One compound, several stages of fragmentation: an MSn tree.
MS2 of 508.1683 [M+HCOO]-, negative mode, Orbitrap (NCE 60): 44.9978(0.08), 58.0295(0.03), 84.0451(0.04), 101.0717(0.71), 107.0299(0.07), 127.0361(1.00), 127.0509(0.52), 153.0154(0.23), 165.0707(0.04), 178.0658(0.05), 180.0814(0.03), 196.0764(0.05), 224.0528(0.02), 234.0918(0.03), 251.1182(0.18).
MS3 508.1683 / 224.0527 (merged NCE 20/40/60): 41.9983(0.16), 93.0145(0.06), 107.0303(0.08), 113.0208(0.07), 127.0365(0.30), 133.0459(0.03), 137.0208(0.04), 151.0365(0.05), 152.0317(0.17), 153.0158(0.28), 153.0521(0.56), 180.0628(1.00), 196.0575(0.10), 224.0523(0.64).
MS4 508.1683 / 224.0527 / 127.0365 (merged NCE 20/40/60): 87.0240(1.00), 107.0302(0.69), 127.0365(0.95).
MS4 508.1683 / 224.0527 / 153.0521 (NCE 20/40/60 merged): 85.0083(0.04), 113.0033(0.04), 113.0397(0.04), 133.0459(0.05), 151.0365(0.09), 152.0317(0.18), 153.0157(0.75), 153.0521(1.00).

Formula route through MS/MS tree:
C27H24F2N3O5-, minus C16H16N2O3 gives C11H8F2NO2-, minus C4H3NO2 gives C7H5F2-
Formula: C26H23F2N3O3
Smiles: CC(NC(=O)Cc1cc(F)cc(F)c1)C(=O)NC1C(=O)N(C)c2ccccc2-c2ccccc21
